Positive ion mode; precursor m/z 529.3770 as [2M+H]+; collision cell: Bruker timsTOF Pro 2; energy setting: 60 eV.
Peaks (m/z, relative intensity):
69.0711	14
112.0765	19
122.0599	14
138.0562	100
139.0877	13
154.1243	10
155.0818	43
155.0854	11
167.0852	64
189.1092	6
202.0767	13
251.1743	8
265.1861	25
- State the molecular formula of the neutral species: C15H24N2O2
- Peak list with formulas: 155.0818 C7H11N2O2+; 138.0562 C7H8NO2+; 112.0765 C6H10NO+
- Assigned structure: CCC1CCCCCN1C(=O)c1cc(C(C)C)on1
